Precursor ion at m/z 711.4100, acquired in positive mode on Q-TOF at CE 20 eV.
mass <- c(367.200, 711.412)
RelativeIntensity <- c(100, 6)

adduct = [2M+Na]+
neutral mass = 344.2100
formula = C20H28N2O3
fragments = 367.200 C20H28N2NaO3+
